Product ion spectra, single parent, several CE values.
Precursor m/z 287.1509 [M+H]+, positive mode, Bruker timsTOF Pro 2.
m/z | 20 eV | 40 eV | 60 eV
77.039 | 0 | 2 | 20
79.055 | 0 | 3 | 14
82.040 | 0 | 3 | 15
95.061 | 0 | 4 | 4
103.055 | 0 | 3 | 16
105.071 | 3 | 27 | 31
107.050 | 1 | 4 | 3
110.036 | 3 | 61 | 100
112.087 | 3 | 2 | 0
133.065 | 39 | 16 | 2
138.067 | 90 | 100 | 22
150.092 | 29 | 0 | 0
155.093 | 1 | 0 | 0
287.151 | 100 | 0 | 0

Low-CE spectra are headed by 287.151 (C15H19N4O2+); high-CE spectra are headed by 110.036 (C4H4N3O+).
fragments: 150.092 C9H12NO+, 138.067 C6H8N3O+, 133.065 C9H9O+, 110.036 C4H4N3O+, 105.071 C8H9+, 103.055 C8H7+, 82.040 C3H4N3+, 79.055 C6H7+
formula: C15H18N4O2
smiles: CCn1cc(NC(=O)NC2COc3ccccc3C2)cn1
